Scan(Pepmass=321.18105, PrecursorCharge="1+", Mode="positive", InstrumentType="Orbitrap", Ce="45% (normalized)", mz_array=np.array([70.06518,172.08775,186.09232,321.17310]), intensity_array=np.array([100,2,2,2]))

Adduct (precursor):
[M+H]+
Possible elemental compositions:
C17H24N2O4 (+0.5 ppm), C11H25N6O3P (+3.7 ppm), C18H25FN2S (+4.8 ppm); 13 CHNOPSFCl formulas within 5 ppm
Which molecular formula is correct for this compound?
C17H24N2O4
MS2 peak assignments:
70.06518 C4H8N+
Seeing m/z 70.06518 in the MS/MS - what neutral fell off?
C13H17NO4
Which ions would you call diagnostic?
70.06518 = pyrrolinium (proline/pyrrolidine immonium)
Propose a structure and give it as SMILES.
COc1ccc(NC(=O)C2CCCN2C(=O)OC(C)(C)C)cc1
